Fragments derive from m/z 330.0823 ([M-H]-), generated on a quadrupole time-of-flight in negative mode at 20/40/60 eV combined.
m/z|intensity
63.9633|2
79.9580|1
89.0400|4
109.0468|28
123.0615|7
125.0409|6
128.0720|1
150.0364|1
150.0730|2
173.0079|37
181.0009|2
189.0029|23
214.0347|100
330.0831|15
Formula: C14H18FNO5S
Fragments: 214.0347 C9H9FNO2S-; 173.0079 C7H6FO2S-; 109.0468 C7H6F-
Rdbe: 6
Smiles: Cc1ccc(S(=O)(=O)N2CC(C)(C)OCC2C(=O)O)cc1F
